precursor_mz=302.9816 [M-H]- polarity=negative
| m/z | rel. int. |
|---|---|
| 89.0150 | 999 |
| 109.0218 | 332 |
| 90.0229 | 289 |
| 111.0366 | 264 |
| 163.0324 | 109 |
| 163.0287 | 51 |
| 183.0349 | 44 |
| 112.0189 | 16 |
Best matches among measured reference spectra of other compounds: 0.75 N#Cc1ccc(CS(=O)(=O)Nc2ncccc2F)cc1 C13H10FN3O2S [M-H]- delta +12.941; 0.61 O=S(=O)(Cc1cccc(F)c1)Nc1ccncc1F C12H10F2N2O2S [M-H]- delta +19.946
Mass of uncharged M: 303.9885
Possible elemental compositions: C11H7ClF2N2O2S (+1.3 ppm), C7H5F5N4S2 (+4.3 ppm), C11H10ClO6P (-4.9 ppm), C8H11ClF2N2O2S2 (-9.8 ppm); 72 CHNOPSFCl formulas within 10 ppm
Determine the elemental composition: C11H7ClF2N2O2S
Formula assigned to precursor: C11H6ClF2N2O2S-
Top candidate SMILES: O=S(=O)(Nc1ncccc1F)c1ccc(F)cc1Cl
MS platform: Bruker timsTOF Pro 2
Collision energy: 60 eV
CCS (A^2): 155.4
